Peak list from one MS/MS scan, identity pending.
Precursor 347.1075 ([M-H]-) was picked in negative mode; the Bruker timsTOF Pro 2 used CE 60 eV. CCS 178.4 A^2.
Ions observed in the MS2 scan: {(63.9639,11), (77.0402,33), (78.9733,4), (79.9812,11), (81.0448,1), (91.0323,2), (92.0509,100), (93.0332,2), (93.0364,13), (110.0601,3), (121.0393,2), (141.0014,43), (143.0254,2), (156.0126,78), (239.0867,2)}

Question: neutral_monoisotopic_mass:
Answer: 348.1144
Question: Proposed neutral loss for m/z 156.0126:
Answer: C11H13NO2
Question: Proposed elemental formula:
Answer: C17H20N2O4S
Question: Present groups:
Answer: amide; sulfonamide; benzene ring; piperidine; furan
Question: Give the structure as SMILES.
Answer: c1(C(=O)N2CCCC(NS(=O)(=O)c3ccccc3)C2)occc1C
